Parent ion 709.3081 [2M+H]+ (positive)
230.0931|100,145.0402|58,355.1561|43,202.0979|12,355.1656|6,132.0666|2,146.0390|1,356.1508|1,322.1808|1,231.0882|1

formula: C19H19FN4O2
groups: amide, benzene ring, imidazole, aryl fluoride
smiles: CCN(CC(=O)NCc1ccc(F)cc1)C(=O)c1ccc2[nH]cnc2c1
instrument: Bruker timsTOF Pro 2
collision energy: 20/40/60 eV combined
ccs: 252.5
